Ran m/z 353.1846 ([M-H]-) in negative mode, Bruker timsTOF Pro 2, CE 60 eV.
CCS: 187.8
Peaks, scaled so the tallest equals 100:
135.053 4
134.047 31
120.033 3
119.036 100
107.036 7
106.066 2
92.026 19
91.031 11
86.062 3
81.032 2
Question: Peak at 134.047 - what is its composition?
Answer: C5H4N5-
Question: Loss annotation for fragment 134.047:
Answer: C12H17N3O
Question: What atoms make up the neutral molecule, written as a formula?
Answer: C17H22N8O
Question: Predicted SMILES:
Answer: CCN1C(=O)CCC(CNc2ccc3nncn3n2)C1c1cnn(C)c1
